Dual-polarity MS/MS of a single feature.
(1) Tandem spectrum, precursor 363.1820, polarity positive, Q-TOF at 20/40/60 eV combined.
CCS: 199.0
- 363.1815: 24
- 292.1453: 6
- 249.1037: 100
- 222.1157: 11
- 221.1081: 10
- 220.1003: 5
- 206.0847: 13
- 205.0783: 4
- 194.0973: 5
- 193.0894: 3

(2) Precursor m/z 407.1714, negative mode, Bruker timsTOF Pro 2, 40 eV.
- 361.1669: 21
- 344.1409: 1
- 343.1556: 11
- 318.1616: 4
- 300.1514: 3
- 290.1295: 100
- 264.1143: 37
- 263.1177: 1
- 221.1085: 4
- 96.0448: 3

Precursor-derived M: 362.1747 from 363.1820 as [M+H]+, 362.1732 from 407.1714 as [M+HCOO]-.
1. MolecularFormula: C21H22N4O2
2. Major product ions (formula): from the [M+HCOO]- precursor, 361.1669 C21H21N4O2-; 343.1556 C21H19N4O-; 318.1616 C20H20N3O-; 290.1295 C18H16N3O-; 264.1143 C16H14N3O-
3. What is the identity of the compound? 1-(2,5-dimethylphenyl)-N-[(1s,3s)-3-carbamoylcyclobutyl]-1H-1,3-benzodiazole-5-carboxamide
4. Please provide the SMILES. Cc1ccc(C)c(-n2cnc3cc(C(=O)NC4CC(C(N)=O)C4)ccc32)c1
